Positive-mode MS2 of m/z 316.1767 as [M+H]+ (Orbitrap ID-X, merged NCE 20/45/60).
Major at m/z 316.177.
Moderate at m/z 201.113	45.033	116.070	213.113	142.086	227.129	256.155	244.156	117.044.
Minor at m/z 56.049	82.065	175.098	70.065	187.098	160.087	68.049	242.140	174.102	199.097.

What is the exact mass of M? 315.1695
Assign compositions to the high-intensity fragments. 256.155 C14H18N5+, 244.156 C13H18N5+, 227.129 C13H15N4+, 213.113 C12H13N4+, 201.113 C11H13N4+, 142.086 C7H12NO2+, 116.070 C5H10NO2+, 45.033 C2H5O+
Empirical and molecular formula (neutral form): C16H21N5O2
How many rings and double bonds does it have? 9
Substructure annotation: amide; methoxy; aniline nitrogen; piperazine; pyrimidine
Structure, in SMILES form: COCC(=O)N1CCN(c2cc(-n3cccc3)nc(C)n2)CC1
